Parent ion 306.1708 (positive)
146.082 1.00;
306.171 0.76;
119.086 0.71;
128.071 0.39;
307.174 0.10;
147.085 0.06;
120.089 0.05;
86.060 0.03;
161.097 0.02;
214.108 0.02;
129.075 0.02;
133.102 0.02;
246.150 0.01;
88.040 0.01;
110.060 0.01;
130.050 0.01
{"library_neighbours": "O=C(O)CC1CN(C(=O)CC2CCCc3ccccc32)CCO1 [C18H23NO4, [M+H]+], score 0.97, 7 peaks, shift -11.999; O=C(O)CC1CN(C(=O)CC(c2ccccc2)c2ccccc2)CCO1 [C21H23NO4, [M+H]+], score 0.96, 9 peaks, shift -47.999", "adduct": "[M+H]+", "candidate_formulas": "C17H23NO4 (+2.7 ppm), C15H28FNS2 (-3.9 ppm), C14H27NO4S (-8.4 ppm), C12H21F2N5O2 (-9.2 ppm); 18 CHNOPSFCl formulas within 10 ppm", "formula": "C17H23NO4", "fragments": "146.082 C6H12NO3+, 128.071 C6H10NO2+, 119.086 C9H11+", "rdbe": "7", "name": "2-{4-[3-(2-methylphenyl)butanoyl]morpholin-2-yl}acetic acid", "smiles": "Cc1ccccc1C(C)CC(=O)N1CCOC(CC(=O)O)C1", "instrument": "Bruker timsTOF Pro 2", "collision_energy": "20 eV"}
